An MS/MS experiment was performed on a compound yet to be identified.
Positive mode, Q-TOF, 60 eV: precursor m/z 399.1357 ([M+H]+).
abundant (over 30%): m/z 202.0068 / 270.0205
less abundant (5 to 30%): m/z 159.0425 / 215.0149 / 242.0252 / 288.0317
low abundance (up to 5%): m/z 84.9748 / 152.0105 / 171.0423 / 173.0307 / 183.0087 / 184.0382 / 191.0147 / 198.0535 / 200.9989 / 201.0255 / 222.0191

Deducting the [M+H]+ adduct from the precursor gives 399.1357 - 1.0073 = 398.1284 Da.
Mass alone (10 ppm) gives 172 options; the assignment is C19H21F3N2O2S, error +2.1 ppm, RDBE 9.
Major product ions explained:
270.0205 C12H7F3NOS+, loss of C7H15NO
242.0252 C11H7F3NS+, loss of C8H15NO2
159.0425 C8H6F3+, loss of C11H16N2O2S
Here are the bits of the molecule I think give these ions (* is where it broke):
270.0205 *C(=O)c1csc(Cc2cccc(C(F)(F)F)c2)n1
242.0252 *c1csc(Cc2cccc(C(F)(F)F)c2)n1
159.0425 *Cc1cccc(C(F)(F)F)c1
Structure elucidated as CC(C)(O)C1CCN(C(=O)c2csc(Cc3cccc(C(F)(F)F)c3)n2)C1; its formula is C19H21F3N2O2S.
